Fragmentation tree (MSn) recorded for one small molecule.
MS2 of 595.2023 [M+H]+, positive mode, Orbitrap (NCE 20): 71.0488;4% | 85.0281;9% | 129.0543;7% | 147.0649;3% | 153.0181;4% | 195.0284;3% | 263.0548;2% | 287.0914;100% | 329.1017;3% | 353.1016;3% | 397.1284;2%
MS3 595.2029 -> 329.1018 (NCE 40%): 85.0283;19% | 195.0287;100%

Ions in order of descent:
C28H35O14+ -(C10H18O8)-> C18H17O6+
- MolecularFormula: C28H34O14
- Biosynthetic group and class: Shikimates and Phenylpropanoids > Flavonoids > Flavanones
- What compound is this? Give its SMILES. COc1ccc(C2CC(=O)c3c(O)cc(OC4OC(CO)C(O)C(O)C4OC4OC(C)C(O)C(O)C4O)cc3O2)cc1
- Best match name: Poncirin
